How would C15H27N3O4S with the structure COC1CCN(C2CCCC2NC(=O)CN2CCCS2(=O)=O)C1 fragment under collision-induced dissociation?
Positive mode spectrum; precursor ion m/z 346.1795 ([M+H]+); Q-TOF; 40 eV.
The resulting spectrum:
{134.0278 / 1000; 245.0957 / 195; 179.0490 / 105; 136.0233 / 48; 84.0811 / 29; 168.1385 / 27; 102.0917 / 23; 70.0657 / 22; 67.0542 / 21}
CCS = 175.6
